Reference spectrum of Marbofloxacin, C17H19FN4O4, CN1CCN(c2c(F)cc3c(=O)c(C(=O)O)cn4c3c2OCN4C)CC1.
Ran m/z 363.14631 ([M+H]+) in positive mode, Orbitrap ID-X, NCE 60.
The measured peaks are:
42.03368,7%
44.04931,7%
57.05704,3%
70.06477,21%
72.08041,100%
164.05026,3%
192.04527,3%
205.04068,6%
